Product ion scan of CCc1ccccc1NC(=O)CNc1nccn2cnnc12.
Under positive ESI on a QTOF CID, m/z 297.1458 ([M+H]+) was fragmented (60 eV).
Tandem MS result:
121.0513	100
94.0403	60
148.0626	50
Collision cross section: 172.4
